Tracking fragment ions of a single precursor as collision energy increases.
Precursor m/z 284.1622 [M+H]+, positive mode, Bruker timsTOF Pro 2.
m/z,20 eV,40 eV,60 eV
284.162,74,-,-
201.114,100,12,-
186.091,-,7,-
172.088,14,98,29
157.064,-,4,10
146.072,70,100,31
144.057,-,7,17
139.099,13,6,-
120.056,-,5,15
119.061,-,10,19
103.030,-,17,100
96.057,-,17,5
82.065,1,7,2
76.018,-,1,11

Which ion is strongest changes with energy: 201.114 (C11H13N4+) at the low end, 103.030 (C6H3N2+) at the high end.
1. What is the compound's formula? C14H17N7
2. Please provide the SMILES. Cc1nc(CN2CCN(c3ccc(C#N)cn3)CC2)n[nH]1
